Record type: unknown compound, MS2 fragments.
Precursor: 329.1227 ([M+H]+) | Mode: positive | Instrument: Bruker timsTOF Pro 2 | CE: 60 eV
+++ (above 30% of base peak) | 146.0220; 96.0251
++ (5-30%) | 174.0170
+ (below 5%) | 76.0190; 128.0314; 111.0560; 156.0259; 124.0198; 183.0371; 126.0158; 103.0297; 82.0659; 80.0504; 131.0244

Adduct [M+H]+ -> M = 329.1227 - 1.0073 = 328.1154 Da
Elemental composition C14H15F3N4O2 (+2.2 ppm, RDBE 8), picked from 59 formulas within 10 ppm.
Fragment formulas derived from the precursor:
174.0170 C7H3F3NO+, loss of C7H13N3O
146.0220 C6H3F3N+, loss of C8H13N3O2
Bond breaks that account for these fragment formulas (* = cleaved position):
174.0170 *C(=O)c1cccnc1C(F)(F)F
146.0220 *c1cccnc1C(F)(F)F
Formula C14H15F3N4O2 - structure FC(F)(F)c1ncccc1C(=O)N1CCC2C(C1)NC(=O)N2C.
Note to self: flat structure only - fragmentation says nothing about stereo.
